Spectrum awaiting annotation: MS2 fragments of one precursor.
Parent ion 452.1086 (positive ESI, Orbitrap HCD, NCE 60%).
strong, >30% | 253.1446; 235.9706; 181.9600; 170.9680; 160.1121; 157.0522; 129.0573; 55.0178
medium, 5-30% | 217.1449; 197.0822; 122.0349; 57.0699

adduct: [M+H]+
formula: C22H22BrN5O
smiles: CC(C)(C)c1ccc(-c2nc3nc(CNc4ccc(Br)cc4)cc(=O)n3[nH]2)cc1
name: 5-{[(4-BROMOPHENYL)AMINO]METHYL}-2-(4-TERT-BUTYLPHENYL)-4H,7H-[1,2,4]TRIAZOLO[1,5-A]PYRIMIDIN-7-ONE
